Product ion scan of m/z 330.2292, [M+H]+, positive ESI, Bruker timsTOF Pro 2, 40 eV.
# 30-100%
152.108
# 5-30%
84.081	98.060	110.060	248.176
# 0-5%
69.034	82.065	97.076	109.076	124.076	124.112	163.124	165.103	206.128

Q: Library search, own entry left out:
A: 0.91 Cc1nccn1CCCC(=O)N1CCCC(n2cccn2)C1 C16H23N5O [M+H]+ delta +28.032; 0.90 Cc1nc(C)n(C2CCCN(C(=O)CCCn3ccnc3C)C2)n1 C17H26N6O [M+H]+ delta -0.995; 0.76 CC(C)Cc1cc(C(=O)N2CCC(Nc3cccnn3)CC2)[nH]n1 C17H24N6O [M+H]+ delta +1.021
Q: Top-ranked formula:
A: C18H27N5O
Q: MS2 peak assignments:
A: 248.176 C14H22N3O+, 152.108 C9H14NO+, 110.060 C6H8NO+, 98.060 C5H8NO+, 84.081 C5H10N+
Q: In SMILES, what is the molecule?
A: Cc1cc(C)n(CC2CCCN2C(=O)CCCn2ccnc2C)n1
